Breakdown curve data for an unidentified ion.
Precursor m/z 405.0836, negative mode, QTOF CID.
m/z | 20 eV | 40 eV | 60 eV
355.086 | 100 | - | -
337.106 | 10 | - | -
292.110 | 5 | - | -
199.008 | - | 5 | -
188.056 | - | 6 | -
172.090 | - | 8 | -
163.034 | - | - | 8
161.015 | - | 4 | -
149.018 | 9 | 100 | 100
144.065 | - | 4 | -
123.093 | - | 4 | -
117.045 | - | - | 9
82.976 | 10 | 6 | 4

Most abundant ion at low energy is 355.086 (C17H15N4O3S-); at high energy it is 149.018 (C7H5N2S-).
- What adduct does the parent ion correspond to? [M-H]-
- Dominant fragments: 355.086 C17H15N4O3S-, 149.018 C7H5N2S-
- What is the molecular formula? C18H16F2N4O3S
- Proposed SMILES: COC(=O)C(NC(=O)Cn1c(SC(F)F)nc2ccccc21)c1ccccn1
- Annotated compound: methyl 2-(2-{2-[(difluoromethyl)sulfanyl]-1H-1,3-benzodiazol-1-yl}acetamido)-2-(pyridin-2-yl)acetate
